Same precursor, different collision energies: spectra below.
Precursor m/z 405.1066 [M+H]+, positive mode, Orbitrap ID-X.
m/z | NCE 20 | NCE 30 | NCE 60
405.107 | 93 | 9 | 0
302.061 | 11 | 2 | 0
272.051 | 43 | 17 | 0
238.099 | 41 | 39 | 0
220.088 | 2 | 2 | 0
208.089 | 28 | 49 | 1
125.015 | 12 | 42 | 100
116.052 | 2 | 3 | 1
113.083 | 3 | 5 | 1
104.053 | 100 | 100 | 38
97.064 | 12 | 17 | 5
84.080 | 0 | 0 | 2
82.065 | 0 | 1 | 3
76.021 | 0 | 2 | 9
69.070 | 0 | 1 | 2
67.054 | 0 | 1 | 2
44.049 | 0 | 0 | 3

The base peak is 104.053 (C4H10NS+) when the collision energy is low and 125.015 (C7H6Cl+) when it is high.
fragments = 302.061 C13H17ClNO3S+; 272.051 C12H15ClNO2S+; 125.015 C7H6Cl+; 104.053 C4H10NS+; 97.064 C6H9O+
formula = C17H25ClN2O3S2
smiles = O=S(=O)(Cc1ccccc1Cl)NCC1(N2CCSCC2)CCOCC1
